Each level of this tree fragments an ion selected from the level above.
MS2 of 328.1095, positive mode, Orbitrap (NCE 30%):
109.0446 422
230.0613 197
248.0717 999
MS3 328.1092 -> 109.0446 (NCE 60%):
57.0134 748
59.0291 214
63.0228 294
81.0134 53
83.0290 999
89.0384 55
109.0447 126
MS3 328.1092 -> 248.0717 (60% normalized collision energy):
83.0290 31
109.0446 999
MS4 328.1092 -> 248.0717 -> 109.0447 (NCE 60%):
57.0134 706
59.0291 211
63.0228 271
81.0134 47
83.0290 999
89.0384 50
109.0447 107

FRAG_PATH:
C17H15FN3O3+ -(C10H9N3O3)-> C7H6F+
Which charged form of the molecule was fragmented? [M+H]+. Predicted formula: C17H14FN3O3. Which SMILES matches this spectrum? N(C(=O)c1cccn(Cc2ccccc2F)c1=O)c1cc(C)on1.
